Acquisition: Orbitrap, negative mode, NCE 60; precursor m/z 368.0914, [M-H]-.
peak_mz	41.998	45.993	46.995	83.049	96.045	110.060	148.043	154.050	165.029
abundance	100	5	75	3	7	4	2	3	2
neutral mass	369.0995
candidate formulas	C16H17F6NS (+0.2 ppm), C14H14F3N7S (+0.9 ppm), C9H22Cl2FN5O5 (+1.3 ppm), C16H20FN3O2S2 (+1.6 ppm), C15H19N3O6S (-2.1 ppm); 60 CHNOPSFCl formulas within 5 ppm
formula	C15H19N3O6S
diagnostic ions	41.998 = cyanate
smiles	CSCCC(NC(=O)CCNC(=O)c1ccc([N+](=O)[O-])cc1)C(=O)O
